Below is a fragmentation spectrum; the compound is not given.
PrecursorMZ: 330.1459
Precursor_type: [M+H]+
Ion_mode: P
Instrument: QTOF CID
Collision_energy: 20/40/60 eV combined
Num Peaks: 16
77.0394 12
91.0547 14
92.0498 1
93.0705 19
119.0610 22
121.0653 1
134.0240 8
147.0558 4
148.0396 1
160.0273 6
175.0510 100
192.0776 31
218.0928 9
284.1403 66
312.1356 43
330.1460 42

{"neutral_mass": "329.1376", "precursor_ion": "C17H20N3O4+", "fragments": "312.1356 C17H18N3O3+; 284.1403 C16H18N3O2+; 192.0776 C9H10N3O2+; 175.0510 C9H7N2O2+; 119.0610 C7H7N2+; 93.0705 C7H9+; 91.0547 C7H7+; 77.0394 C6H5+", "neutral_losses": "H2O (water) to 312.1356, CH2O2 (formic acid (or H2O + CO)) to 284.1403", "formula": "C17H19N3O4", "rdbe": "10", "groups": "carboxylic acid; amide; furan; pyrazole", "smiles": "Cn1cc(-c2ccoc2C(=O)NC2CC3CC(C(=O)O)CC32)cn1"}
